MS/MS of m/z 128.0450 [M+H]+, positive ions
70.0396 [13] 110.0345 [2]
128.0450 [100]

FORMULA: C4H5N3O2
FRAGMENTS: 70.0396 C2H4N3+
SMILES: O=C(O)Cn1cnnc1
INSTRUMENT: Orbitrap ID-X
COLLISION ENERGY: NCE 20%
